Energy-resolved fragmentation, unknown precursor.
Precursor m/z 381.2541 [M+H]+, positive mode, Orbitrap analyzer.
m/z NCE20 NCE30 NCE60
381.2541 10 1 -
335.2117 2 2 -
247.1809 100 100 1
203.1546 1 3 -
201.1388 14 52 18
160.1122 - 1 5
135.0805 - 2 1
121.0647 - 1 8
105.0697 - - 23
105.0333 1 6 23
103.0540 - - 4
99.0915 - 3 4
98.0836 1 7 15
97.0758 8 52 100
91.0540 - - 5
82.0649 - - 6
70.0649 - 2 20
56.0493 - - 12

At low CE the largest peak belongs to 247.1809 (C15H23N2O+); by high CE, 97.0758 (C5H9N2+) is largest.
For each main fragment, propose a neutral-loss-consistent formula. 247.1809 C15H23N2O+, 201.1388 C13H17N2+, 105.0697 C8H9+, 105.0333 C7H5O+, 98.0836 C5H10N2+, 97.0758 C5H9N2+, 70.0649 C4H8N+, 56.0493 C3H6N+. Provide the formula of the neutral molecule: C24H32N2O2. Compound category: Carbonyl compounds. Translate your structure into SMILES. c1ccccc1C(=O)C(C)CN1CCN(CC(OCC)c2ccccc2)CC1. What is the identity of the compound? Eprazinone.
